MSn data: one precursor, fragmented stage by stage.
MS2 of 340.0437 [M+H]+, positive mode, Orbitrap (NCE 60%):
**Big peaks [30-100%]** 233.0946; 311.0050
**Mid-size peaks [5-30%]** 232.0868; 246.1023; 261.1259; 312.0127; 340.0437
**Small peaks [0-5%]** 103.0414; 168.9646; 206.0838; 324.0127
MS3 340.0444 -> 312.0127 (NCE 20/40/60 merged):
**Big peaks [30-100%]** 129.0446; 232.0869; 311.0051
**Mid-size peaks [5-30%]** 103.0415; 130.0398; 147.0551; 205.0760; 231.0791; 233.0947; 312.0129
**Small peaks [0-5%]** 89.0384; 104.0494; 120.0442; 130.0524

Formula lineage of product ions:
C17H15BrN3+ -(C2H4)-> C15H11BrN3+
- Elemental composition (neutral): C17H14BrN3
- Translate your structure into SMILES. CCn1c2ccccc2n2cc(-c3ccc(Br)cc3)nc12
